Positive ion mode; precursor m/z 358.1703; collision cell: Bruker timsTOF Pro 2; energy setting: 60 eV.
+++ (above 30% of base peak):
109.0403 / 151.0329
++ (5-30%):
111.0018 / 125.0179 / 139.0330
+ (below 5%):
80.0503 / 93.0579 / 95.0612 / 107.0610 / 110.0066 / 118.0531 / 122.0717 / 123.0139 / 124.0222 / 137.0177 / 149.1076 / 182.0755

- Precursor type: [M+H]+
- How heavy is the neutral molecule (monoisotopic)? 357.1623
- Proposed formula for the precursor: C18H24N5OS+
- Base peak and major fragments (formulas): 151.0329 C7H7N2S+, 139.0330 C6H7N2S+, 125.0179 C5H5N2S+, 109.0403 C5H5N2O+
- How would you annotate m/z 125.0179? C5H5N2S+
- Precursor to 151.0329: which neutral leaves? C11H17N3O
- Assigned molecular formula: C18H23N5OS
- How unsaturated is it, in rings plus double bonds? 10
- What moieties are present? amide, imidazole, pyrazole, thiazole
- Canonical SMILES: c1(C)nc2sccn2c1CN(C)C(=O)c1cc(C)n(C(C)C2CC2)n1
